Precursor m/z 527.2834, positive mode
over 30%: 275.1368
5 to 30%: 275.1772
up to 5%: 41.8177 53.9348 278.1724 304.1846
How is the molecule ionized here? [2M+Na]+
Molecule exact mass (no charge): 252.1474
MolecularFormula: C13H20N2O3
Ion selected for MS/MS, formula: C26H40N4NaO6+
Which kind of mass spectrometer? Bruker timsTOF Pro 2
CE: 40 eV
Collision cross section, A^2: 220.8
